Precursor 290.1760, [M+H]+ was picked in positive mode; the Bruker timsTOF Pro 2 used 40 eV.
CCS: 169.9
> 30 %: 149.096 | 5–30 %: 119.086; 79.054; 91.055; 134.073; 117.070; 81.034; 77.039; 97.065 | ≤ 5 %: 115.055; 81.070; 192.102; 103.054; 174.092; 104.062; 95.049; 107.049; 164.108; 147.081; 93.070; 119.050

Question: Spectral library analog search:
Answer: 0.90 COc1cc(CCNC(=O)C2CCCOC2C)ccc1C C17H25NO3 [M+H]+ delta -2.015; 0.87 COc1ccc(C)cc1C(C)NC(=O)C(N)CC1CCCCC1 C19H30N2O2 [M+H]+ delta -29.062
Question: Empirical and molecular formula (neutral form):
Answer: C17H23NO3
Question: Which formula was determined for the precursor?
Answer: C17H24NO3+
Question: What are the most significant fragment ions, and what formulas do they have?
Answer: 149.096 C10H13O+, 134.073 C9H10O+, 119.086 C9H11+, 117.070 C9H9+, 91.055 C7H7+, 81.034 C5H5O+, 79.054 C6H7+, 77.039 C6H5+
Question: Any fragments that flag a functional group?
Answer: 91.055 = benzyl/tropylium, 77.039 = phenyl
Question: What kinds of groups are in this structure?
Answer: amide, methoxy, benzene ring
Question: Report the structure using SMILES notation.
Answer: COc1cc(CCNC(=O)C2CC3CCC2O3)ccc1C
